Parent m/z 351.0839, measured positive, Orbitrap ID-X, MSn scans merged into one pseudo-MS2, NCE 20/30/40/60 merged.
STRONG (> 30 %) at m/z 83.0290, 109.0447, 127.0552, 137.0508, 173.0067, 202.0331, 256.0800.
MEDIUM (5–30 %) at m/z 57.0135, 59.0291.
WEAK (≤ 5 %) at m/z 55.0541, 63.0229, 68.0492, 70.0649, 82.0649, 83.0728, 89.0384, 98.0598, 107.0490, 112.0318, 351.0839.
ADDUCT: [M+H]+
CANDIDATE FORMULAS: C13H19FN2O4S2 (-1.2 ppm), C10H17F3N2O6S (+1.9 ppm), C15H14F4O5 (-3.2 ppm); 64 CHNOPSFCl formulas within 5 ppm
FORMULA: C13H19FN2O4S2
DIAGNOSTIC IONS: 109.0447 = fluorobenzyl
SMILES: Cc1ccc(S(=O)(=O)N2CCCC(NS(C)(=O)=O)C2)cc1F
